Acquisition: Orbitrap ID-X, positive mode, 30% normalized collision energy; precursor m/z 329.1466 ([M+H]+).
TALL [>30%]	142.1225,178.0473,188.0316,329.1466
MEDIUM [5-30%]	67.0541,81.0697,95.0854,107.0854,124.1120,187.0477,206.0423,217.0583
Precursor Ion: C16H20F3N2O2+
Fragments: 217.0583 C9H8F3N2O+; 188.0316 C8H5F3NO+; 187.0477 C8H6F3N2+; 142.1225 C8H16NO+; 124.1120 C8H14N+; 107.0854 C8H11+; 95.0854 C7H11+; 81.0697 C6H9+
Formula: C16H19F3N2O2
Rdbe: 7
Groups: amide, pyridine, trifluoromethyl
Smiles: O=C(Cc1cc(C(F)(F)F)ccn1)N1CC(C2CCOCC2)C1
